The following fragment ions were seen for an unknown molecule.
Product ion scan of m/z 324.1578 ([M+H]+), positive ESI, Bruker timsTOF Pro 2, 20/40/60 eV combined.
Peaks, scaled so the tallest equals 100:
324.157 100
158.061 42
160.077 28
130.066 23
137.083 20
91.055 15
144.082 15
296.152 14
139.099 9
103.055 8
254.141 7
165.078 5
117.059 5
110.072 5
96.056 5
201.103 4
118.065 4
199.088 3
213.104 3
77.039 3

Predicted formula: C16H17N7O. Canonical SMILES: Cc1ccc(-n2cc(C(=O)N3CCn4c(C)nnc4C3)nn2)cc1.
